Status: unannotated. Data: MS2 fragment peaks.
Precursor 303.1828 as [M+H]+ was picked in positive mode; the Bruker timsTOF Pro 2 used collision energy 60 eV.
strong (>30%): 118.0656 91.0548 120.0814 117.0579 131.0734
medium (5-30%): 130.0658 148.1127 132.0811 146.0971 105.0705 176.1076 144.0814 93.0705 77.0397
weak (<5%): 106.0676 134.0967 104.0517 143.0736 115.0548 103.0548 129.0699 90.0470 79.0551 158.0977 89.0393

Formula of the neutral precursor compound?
C16H22N4O2
Give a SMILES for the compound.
o1c(C)nnc1CN(C)Cc1ccccc1N1CCOCC1
